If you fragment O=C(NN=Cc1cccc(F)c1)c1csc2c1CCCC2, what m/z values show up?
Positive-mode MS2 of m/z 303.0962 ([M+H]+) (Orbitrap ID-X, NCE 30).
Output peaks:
97.010:6 109.044:3 122.040:26 139.057:100 164.053:19 165.037:63 303.097:25
